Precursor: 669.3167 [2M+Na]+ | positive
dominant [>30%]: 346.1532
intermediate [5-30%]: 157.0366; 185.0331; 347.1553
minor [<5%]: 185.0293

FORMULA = C19H21N3O2
FRAGMENTS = 346.1532 C19H21N3NaO2+, 185.0331 C8H6N2NaO2+, 157.0366 C7H6N2NaO+
SMILES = Cc1cccc(CN(C(=O)CNC(=O)c2ccccn2)C2CC2)c1
NAME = N-cyclopropyl-N-[(3-methylphenyl)methyl]-2-[(pyridin-2-yl)formamido]acetamide
INSTRUMENT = Bruker timsTOF Pro 2
COLLISION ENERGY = 60 eV
CCS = 255.7
